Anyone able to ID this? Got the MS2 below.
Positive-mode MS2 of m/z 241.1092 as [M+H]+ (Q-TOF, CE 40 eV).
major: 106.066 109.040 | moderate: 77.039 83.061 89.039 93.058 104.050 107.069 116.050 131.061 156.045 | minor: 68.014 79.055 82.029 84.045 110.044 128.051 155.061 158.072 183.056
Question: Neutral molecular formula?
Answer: C13H12N4O
Question: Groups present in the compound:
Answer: amide, nitrile, benzene ring, pyrazole
Question: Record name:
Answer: N-[4-(cyanomethyl)phenyl]-5-methyl-1H-pyrazole-4-carboxamide
Question: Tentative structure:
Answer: Cc1[nH]ncc1C(=O)Nc1ccc(CC#N)cc1
